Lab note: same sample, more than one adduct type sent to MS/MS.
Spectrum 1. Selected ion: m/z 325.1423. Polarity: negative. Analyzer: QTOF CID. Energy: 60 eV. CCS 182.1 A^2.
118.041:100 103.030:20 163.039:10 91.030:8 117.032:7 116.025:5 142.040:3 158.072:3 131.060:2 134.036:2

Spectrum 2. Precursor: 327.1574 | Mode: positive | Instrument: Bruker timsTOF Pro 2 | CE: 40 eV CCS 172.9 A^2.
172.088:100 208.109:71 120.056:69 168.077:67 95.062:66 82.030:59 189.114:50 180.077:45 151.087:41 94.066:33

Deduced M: 326.1496 from 325.1423 as [M-H]-; 326.1501 from 327.1574 as [M+H]+.
Formula: C16H18N6O2
Fragments: from the [M-H]- precursor, 118.041 C6H4N3-; 116.025 C6H2N3-; 103.030 C6H3N2-; 91.030 C5H3N2-
Smiles: Cn1c(N2CCC(Nc3ccnc(C#N)c3)C2)cc(=O)n(C)c1=O
